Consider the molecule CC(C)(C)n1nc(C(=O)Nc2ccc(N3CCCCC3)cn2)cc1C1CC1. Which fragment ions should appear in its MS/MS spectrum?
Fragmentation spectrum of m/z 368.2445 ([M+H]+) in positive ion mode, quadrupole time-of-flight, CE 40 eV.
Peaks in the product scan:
                     m/z    RelativeIntensity [%]
=================================================
                 77.0396                        3
                135.0558                       68
                161.1079                       46
                176.1192                        3
                177.1265                        4
                178.1345                       67
                179.1314                        8
                204.1138                        5
                294.1720                      100
                312.1827                       66
Ion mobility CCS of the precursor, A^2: 202.2
